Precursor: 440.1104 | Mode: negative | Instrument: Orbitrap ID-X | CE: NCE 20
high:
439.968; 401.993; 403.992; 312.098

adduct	[M+Cl]-
formula	C19H18F3N5O2
rdbe	12
smiles	c1c(C(=O)NCCn2nc(-n3nc(C)cc3C)ccc2=O)cccc1C(F)(F)F
